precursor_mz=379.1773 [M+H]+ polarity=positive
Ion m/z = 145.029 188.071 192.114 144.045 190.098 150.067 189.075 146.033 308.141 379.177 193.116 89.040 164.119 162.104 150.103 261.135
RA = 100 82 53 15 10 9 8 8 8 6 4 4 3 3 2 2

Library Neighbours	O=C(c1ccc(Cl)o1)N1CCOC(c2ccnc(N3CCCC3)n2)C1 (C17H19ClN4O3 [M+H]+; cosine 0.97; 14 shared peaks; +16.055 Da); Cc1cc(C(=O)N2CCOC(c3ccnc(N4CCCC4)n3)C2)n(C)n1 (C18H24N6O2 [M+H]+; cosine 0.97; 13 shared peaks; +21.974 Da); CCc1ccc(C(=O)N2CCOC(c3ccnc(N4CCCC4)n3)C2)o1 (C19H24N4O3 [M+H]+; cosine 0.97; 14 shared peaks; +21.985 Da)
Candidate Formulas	C21H22N4O3 (+2.2 ppm), C21H27FO3S (+9.3 ppm), C19H29F3S2 (+9.9 ppm); 88 CHNOPSFCl formulas within 10 ppm
Formula	C21H22N4O3
Precursor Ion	C21H23N4O3+
Fragments	192.114 C10H14N3O+, 188.071 C11H10NO2+, 145.029 C9H5O2+
Groups	amide, benzene ring, morpholine, pyrrolidine, furan, pyrimidine
Smiles	O=C(c1cc2ccccc2o1)N1CCOC(c2ccnc(N3CCCC3)n2)C1
Name	4-(1-benzofuran-2-carbonyl)-2-[2-(pyrrolidin-1-yl)pyrimidin-4-yl]morpholine
Instrument	Bruker timsTOF Pro 2
Collision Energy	40 eV
Ccs	193.1
